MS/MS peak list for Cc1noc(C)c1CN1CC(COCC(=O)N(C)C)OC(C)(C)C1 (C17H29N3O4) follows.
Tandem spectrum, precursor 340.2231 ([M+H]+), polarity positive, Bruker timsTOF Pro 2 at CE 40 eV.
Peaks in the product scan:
low at m/z 108.0814 [C7H10N+] 142.0871 [C7H12NO2+] 146.0822 [C6H12NO3+] 160.0980 [C7H14NO3+] 186.1138 [C9H16NO3+] 213.1606 [C11H21N2O2+].
mid at m/z 68.0507 [C4H6N+] 84.0817 [C5H10N+] 86.0609 [C4H8NO+] 104.0716 [C4H10NO2+] 110.0972 [C7H12N+] 126.0922 [C7H12NO+] 128.1080 [C7H14NO+].
high at m/z 110.0609 [C6H8NO+] 231.1715 [C11H23N2O3+].
